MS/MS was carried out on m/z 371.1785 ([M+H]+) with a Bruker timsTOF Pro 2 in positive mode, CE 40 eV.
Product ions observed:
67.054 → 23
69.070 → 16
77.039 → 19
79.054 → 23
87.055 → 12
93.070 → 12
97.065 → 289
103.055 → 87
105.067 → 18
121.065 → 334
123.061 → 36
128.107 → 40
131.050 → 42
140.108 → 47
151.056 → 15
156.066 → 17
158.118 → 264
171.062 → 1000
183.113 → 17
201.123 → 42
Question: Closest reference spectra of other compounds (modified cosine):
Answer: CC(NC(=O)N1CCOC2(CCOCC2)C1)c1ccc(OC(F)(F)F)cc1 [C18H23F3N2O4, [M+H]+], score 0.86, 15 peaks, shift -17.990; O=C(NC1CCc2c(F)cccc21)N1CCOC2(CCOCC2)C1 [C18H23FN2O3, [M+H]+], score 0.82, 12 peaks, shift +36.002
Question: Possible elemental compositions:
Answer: C21H26N2O2S (-0.7 ppm), C18H24F2N2O4 (+2.2 ppm), C11H27N6O6P (-4.7 ppm), C11H27FN8OS2 (-5.7 ppm); 74 CHNOPSFCl formulas within 10 ppm
Question: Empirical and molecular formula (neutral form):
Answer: C18H24F2N2O4
Question: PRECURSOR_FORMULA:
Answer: C18H25F2N2O4+
Question: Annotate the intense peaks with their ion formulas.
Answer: 171.062 C9H9F2O+, 158.118 C8H16NO2+, 121.065 C8H9O+, 103.055 C8H7+, 97.065 C6H9O+
Question: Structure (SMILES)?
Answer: CC(NC(=O)N1CCOC2(CCOCC2)C1)c1ccc(OC(F)F)cc1
